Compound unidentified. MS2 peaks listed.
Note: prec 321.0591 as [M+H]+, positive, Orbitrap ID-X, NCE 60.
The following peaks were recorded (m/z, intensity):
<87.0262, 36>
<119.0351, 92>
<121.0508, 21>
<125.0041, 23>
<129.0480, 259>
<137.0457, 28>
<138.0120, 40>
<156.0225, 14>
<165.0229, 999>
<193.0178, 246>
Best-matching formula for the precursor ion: C12H13N6OS2+
Peak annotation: 193.0178 C7H5N4OS+; 165.0229 C6H5N4S+; 129.0480 C5H9N2S+
Best-fit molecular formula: C12H12N6OS2
Structure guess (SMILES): Cc1nc(NC(=O)CSc2ncnc3nc[nH]c23)sc1C
